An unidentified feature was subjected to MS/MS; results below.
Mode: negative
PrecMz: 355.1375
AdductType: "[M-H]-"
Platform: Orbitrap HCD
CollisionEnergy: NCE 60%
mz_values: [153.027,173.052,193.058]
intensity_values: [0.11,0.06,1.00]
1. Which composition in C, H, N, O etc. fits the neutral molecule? C19H18F2N4O
2. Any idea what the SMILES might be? Cc1cc(NC(=O)Nc2ccc(N(C)C)cc2)c2cc(F)cc(F)c2n1
